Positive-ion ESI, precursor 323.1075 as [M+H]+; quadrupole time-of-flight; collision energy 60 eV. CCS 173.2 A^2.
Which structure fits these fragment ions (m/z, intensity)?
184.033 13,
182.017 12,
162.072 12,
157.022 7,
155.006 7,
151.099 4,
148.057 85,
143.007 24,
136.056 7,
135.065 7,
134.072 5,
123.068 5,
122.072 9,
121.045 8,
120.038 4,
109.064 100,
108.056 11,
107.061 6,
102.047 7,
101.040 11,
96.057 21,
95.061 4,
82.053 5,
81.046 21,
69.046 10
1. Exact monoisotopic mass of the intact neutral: 322.0997
2. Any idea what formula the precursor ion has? C15H17ClFN4O+
3. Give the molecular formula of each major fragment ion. 184.033 C9H8ClFN+; 148.057 C9H7FN+; 143.007 C7H5ClF+
4. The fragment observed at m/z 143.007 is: C7H5ClF+
5. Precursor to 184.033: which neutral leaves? C6H9N3O
6. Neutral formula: C15H16ClFN4O
7. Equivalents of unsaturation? 9
8. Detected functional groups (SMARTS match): tertiary amine; aniline nitrogen; benzene ring; morpholine; pyrimidine; aryl fluoride; aryl chloride
9. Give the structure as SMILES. Nc1ccnc(CN2CCOC(c3ccc(F)cc3Cl)C2)n1
